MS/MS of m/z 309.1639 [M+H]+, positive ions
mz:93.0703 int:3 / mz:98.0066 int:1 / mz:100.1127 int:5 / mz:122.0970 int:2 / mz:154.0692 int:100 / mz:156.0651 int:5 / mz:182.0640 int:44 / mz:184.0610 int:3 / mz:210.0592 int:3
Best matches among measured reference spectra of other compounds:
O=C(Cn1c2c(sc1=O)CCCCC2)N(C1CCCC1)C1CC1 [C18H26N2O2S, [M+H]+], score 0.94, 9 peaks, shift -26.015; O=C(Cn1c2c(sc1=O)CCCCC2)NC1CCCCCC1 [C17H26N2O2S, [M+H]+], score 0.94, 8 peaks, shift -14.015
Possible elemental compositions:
C9H24N8S2 (+0.3 ppm), C14H18F2N6 (+1.7 ppm), C11H19F3N6O (-2.0 ppm), C16H24N2O2S (+2.5 ppm), C17H25O3P (+8.1 ppm); 27 CHNOPSFCl formulas within 10 ppm
Predicted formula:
C16H24N2O2S
Assign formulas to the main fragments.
182.0640 C9H12NOS+, 154.0692 C8H12NS+, 100.1127 C6H14N+
Propose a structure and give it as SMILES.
O=C(Cn1c2c(sc1=O)CCCCC2)N1CCCCCC1
Instrument:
Bruker timsTOF Pro 2
Energy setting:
40 eV
CCS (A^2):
172.1
